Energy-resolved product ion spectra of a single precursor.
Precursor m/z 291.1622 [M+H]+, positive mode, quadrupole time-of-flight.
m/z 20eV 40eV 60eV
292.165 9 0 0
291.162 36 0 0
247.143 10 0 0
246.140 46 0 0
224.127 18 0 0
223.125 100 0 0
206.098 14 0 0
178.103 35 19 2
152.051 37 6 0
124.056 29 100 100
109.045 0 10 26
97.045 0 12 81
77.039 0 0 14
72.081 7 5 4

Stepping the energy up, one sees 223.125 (C12H16FN2O+) lose its lead to 124.056 (C7H7FN+).
- For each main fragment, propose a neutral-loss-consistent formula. 246.140 C14H17FN3+; 223.125 C12H16FN2O+; 206.098 C12H13FNO+; 178.103 C11H13FN+; 152.051 C8H7FNO+; 124.056 C7H7FN+; 109.045 C7H6F+; 97.045 C6H6F+
- Anyone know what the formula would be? C15H19FN4O
- Give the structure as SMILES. CC(NC(C(N)=O)c1ccc(F)cc1)C(C)n1cccn1
